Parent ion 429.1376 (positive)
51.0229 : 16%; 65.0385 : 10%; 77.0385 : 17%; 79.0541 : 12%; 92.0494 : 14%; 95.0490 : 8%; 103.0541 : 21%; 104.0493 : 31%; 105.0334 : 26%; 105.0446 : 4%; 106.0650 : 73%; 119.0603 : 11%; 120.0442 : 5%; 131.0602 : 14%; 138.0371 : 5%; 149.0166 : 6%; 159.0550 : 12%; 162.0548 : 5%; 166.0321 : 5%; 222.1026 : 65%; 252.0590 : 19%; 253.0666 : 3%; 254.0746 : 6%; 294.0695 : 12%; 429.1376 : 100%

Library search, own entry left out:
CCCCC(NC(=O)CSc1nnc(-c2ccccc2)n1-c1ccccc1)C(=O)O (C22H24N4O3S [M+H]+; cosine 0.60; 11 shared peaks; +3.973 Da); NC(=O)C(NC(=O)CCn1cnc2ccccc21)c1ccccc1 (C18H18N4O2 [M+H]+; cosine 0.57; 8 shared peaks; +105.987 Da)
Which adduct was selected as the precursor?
[M+H]+
What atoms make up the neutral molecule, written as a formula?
C24H20N4O2S
Translate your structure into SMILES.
CC(=O)Nc1ccc(C(=O)CSc2nnc(-c3ccccc3)n2-c2ccccc2)cc1
Which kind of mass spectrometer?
Orbitrap ID-X, MSn scans merged into one pseudo-MS2
Energy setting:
stepped or merged NCE 20/40/45/60
